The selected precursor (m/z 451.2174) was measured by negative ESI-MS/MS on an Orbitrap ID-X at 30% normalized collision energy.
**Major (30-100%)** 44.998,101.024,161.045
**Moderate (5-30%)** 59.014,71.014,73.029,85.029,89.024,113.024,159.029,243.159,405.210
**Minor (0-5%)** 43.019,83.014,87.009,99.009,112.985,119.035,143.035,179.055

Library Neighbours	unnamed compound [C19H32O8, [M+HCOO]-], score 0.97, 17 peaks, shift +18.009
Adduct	[M+HCOO]-
Candidate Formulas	C24H30N4S (+0.2 ppm), C23H32ClFN2O (+1.2 ppm), C19H34O9 (-2.7 ppm), C15H30F4N4O4 (-2.8 ppm), C21H36F2OS2 (+4.0 ppm); 40 CHNOPSFCl formulas within 5 ppm
Formula	C19H34O9
Precursor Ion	C20H35O11-
Rdbe	3
Smiles	CC(O)C=CC1(O)C(C)C(O)C(OC2OC(CO)C(O)C(O)C2O)CC1(C)C
